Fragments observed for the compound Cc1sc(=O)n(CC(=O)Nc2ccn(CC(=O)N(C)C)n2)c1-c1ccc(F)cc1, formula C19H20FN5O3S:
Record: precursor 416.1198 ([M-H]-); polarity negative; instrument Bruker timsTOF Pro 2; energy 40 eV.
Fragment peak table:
160.0560 / 39%, 160.0603 / 6%, 162.0724 / 17%, 188.0515 / 100%, 208.0237 / 62% (C10H7FNOS-), 222.0394 / 26% (C11H9FNOS-), 250.0946 / 20%, 271.0465 / 7% (C13H8FN4S-)
CCS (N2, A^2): 202.9
